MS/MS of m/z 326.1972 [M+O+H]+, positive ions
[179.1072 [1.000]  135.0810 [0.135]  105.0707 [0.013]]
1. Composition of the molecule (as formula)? C17H27NO4
2. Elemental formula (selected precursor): C17H28NO5+
3. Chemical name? [(2S,4R)-1-{[3-(ethoxymethyl)-4-methoxyphenyl]methyl}-4-methoxypyrrolidin-2-yl]methanol
4. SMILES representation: CCOCc1cc(CN2CC(OC)CC2CO)ccc1OC
5. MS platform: Bruker timsTOF Pro 2
6. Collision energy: 20 eV
7. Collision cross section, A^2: 173.9
